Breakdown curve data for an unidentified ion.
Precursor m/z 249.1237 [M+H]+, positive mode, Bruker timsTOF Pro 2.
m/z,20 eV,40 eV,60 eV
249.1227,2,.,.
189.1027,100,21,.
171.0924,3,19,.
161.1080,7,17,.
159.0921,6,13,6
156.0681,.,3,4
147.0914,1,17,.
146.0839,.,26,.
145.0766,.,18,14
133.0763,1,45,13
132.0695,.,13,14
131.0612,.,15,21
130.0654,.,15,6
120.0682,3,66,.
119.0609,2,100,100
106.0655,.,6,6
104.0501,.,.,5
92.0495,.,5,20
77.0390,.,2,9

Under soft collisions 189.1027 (C11H13N2O+) leads; under hard collisions 119.0609 (C7H7N2+) leads.
1. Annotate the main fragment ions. 189.1027 C11H13N2O+, 171.0924 C11H11N2+, 161.1080 C10H13N2+, 159.0921 C10H11N2+, 147.0914 C9H11N2+, 146.0839 C9H10N2+, 145.0766 C9H9N2+, 133.0763 C8H9N2+
2. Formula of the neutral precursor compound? C13H16N2O3
3. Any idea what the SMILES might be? C1CCC(=O)N1c1ccccc1NC(=O)COC
4. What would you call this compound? 2-methoxy-N-[2-(2-oxopyrrolidin-1-yl)phenyl]acetamide
